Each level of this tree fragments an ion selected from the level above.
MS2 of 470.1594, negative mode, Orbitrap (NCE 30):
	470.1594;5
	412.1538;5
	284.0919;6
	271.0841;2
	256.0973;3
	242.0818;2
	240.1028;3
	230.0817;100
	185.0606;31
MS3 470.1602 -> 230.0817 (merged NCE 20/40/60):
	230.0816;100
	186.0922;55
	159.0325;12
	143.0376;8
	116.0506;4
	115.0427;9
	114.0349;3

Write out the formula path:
C28H24NO6- -(C15H12O3)-> C13H12NO3-
Selected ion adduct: [M-H]-. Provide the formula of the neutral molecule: C28H25NO6. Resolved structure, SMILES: CC(C)C(=O)c1cn(CC(=O)COc2ccc(Oc3ccccc3)cc2)c2ccc(C(=O)O)cc12.
